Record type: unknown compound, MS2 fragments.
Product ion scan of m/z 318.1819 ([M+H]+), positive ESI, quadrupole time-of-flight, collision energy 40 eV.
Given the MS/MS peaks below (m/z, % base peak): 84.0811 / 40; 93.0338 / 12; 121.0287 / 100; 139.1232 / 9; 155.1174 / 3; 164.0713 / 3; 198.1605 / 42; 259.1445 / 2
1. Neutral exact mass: 317.1739
2. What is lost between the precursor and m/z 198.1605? C7H4O2
3. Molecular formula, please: C17H23N3O3
4. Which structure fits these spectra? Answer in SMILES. CN1CCCC(N2CCN(C(=O)c3ccc(O)cc3)CC2)C1=O
